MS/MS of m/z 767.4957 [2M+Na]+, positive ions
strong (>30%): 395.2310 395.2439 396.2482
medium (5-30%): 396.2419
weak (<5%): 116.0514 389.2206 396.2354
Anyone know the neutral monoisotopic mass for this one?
372.2525
So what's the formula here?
C21H32N4O2
Annotate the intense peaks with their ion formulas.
116.0514 C8H6N+
Molecular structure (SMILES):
c1cccc2c1C(C)N(C(=O)NC1CCCN(CCN3CCOCC3)C1)C2
Instrument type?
Bruker timsTOF Pro 2
Energy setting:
40 eV
Collision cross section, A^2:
274.9
